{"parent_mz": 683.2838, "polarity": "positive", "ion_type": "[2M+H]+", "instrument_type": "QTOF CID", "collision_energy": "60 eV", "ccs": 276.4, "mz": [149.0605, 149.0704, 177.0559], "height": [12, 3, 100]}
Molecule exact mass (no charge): 341.1376
Write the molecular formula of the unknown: C18H19N3O4
Which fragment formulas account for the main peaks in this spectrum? 177.0559 C10H9O3+, 149.0704 C8H9N2O+, 149.0605 C9H9O2+
How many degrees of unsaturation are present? 11
Report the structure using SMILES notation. O=C(NC(C(=O)O)c1ccc2c(c1)CCO2)c1n[nH]c2c1CCCC2
